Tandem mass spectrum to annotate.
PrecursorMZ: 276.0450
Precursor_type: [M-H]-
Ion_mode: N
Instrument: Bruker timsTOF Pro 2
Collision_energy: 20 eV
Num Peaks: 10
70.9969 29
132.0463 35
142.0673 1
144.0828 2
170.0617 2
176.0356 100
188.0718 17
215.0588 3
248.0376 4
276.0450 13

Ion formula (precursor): C12H10N3O3S-. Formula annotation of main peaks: 176.0356 C9H6NO3-, 132.0463 C8H6NO-. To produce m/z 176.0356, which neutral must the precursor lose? C3H4N2S. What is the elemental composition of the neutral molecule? C12H11N3O3S. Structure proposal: Cc1cc(C(=O)O)ccc1NC(=O)c1snnc1C.
